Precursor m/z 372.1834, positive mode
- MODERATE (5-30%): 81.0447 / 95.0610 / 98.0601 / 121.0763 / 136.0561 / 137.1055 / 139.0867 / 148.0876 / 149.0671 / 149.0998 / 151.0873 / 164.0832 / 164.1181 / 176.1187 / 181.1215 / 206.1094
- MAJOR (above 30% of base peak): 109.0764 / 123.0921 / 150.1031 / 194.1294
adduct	[M+H]+
candidate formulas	C19H22FN5O2 (+1.0 ppm), C17H27FN3O3P (-3.5 ppm), C15H30FNO6S (-4.5 ppm), C12H27F2N7S2 (+6.4 ppm), C11H23F2N7O5 (+8.8 ppm); 56 CHNOPSFCl formulas within 10 ppm
formula	C19H22FN5O2
fragments	150.1031 C8H12N3+, 123.0921 C7H11N2+, 109.0764 C6H9N2+
smiles	CCn1cc(C2CN(Cc3nc(-c4ccc(F)c(C)c4)no3)CCO2)cn1
name	2-(1-ethyl-1H-pyrazol-4-yl)-4-{[3-(4-fluoro-3-methylphenyl)-1,2,4-oxadiazol-5-yl]methyl}morpholine
instrument	Bruker timsTOF Pro 2
collision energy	40 eV
ccs	189.8
